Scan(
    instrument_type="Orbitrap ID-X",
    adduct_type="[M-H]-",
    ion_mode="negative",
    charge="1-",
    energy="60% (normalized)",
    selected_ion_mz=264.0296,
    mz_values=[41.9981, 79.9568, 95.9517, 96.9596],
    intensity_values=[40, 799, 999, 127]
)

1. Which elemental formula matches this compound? C7H11N3O6S
2. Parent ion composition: C7H10N3O6S-
3. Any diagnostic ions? 96.9596 = hydrogen sulfate; 79.9568 = SO3 radical anion; 41.9981 = cyanate
4. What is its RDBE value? 4
5. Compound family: Amino acids, peptides, and analogues
6. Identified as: Avibactam
7. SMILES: NC(=O)C1CCC2CN1C(=O)N2OS(=O)(=O)O
